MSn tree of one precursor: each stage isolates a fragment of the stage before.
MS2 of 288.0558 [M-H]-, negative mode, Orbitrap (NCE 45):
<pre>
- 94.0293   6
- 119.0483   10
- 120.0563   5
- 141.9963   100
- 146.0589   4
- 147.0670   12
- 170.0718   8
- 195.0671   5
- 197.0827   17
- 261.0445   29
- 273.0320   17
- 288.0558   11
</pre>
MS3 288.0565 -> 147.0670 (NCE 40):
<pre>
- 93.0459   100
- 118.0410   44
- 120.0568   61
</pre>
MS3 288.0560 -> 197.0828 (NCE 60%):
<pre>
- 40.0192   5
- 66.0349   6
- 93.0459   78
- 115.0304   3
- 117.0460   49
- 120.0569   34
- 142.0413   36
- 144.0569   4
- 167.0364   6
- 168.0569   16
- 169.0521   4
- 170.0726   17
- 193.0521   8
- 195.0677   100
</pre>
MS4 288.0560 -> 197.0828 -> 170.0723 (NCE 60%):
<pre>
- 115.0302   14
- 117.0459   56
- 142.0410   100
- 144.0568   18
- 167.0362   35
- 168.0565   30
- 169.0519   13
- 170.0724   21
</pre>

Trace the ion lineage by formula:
C12H10N5O2S- -(C5H3NO2S)-> C7H7N4-
What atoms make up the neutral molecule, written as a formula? C12H11N5O2S
Translate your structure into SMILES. Cc1cnn2cc(NS(=O)(=O)c3cccnc3)cnc12
